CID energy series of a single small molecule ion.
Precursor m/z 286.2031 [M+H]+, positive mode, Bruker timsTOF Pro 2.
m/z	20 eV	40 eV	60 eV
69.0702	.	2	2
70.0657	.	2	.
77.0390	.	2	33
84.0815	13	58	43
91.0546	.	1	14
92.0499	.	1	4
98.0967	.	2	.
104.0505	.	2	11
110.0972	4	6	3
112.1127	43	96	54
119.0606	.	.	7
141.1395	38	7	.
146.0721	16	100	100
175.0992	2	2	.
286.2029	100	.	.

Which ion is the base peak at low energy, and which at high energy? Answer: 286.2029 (C16H24N5+) and 146.0721 (C8H8N3+), respectively.
Neutral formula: C16H23N5
Can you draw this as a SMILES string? CC1CC(NCc2nncn2-c2ccccc2)CCN1C
